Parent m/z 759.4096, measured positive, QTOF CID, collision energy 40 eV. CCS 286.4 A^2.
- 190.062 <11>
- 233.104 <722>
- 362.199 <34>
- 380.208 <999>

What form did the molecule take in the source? [2M+H]+
Formula: C21H25N5O2
Main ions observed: 380.208 C21H26N5O2+; 362.199 C21H24N5O+; 233.104 C11H13N4O2+
What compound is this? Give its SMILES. CCc1ccc(C2CNCCN2C(=O)c2nc(-c3cnn(C)c3)oc2C)cc1
